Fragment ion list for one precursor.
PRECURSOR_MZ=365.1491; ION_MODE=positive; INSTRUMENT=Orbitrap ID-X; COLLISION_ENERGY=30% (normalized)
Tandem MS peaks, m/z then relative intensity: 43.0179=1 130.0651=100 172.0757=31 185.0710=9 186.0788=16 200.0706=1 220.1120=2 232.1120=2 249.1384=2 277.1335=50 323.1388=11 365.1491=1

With [M+H]+ as the ion type, we get M = 365.1491 - 1.0073 = 364.1418.
Against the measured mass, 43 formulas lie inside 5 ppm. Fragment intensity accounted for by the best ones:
C21H20N2O4 -1.3 ppm, 100%
C15H21N6O3P +1.5 ppm, 100%
C14H17FN8O3 +2.9 ppm, 100%
Coverage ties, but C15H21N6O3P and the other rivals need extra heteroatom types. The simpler C21H20N2O4 is right (-1.3 ppm; RDBE 13).
Fragment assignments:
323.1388 C19H19N2O3+, loss of C2H2O
277.1335 C18H17N2O+, loss of C3H4O3
186.0788 C11H10N2O+, loss of C10H11O3
172.0757 C11H10NO+, loss of C10H11NO3
130.0651 C9H8N+, loss of C12H13NO4; indolylmethyl (quinolinium)
The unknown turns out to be EiM08-11072; its formula is C21H20N2O4 and its SMILES is CC(=O)c1cn(CC(=O)NC(Cc2ccccc2)C(=O)O)c2ccccc12.
What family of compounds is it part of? Carboxylic acids and derivatives / Amino acids, peptides, and analogues
